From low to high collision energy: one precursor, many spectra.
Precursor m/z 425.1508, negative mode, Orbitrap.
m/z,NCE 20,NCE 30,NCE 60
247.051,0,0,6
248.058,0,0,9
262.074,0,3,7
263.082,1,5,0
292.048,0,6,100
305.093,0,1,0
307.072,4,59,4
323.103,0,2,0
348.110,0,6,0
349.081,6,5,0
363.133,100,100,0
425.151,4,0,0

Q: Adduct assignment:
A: [M-H]-
Q: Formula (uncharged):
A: C23H23FN2O5
Q: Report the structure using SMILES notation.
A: COc1ccc2c(c1)c(C(=O)Nc1cc(C(=O)OC(C)(C)C)ccc1F)cn2C(C)=O
Q: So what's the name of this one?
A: CBP/p300-IN-1
